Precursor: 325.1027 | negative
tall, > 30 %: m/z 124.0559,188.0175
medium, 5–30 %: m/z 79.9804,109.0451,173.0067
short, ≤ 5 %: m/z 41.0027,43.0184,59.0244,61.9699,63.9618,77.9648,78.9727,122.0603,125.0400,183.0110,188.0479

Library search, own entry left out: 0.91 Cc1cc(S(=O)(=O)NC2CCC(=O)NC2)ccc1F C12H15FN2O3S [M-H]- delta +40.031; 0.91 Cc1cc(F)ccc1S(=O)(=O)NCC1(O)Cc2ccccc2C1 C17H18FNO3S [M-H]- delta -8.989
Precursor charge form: [M-H]-
Formula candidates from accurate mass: C15H19FN2O3S (-0.2 ppm), C18H15F5 (+1.8 ppm), C10H20ClFN6OS (+2.4 ppm), C12H20F2N2O4S (-3.7 ppm); 30 CHNOPSFCl formulas within 5 ppm
Based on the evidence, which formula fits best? C15H19FN2O3S
Write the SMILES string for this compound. Cc1cc(S(=O)(=O)NCCC(O)c2cccn2C)ccc1F
Instrument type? Orbitrap ID-X
Which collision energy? NCE 60
